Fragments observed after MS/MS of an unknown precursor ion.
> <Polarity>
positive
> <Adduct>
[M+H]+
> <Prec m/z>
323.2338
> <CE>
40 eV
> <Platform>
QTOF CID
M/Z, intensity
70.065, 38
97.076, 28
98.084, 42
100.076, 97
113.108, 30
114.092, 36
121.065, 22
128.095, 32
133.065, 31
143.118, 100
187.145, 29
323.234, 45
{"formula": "C18H30N2O3", "smiles": "C(O)CN1CCN(CC(O)COc2ccccc2C(C)C)CC1"}
